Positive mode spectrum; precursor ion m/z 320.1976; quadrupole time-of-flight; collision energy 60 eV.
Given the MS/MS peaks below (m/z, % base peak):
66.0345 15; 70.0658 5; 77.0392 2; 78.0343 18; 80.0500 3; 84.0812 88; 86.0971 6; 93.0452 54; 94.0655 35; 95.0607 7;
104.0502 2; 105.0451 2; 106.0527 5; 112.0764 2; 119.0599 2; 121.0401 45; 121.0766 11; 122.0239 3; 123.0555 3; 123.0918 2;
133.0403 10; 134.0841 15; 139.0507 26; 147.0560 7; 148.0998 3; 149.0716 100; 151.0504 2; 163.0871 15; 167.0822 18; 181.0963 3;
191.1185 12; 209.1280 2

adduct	[M+H]+
formula	C17H25N3O3
smiles	CCCN(CC)c1ccc(C(=O)OCC(=O)N2CCCC2)cn1
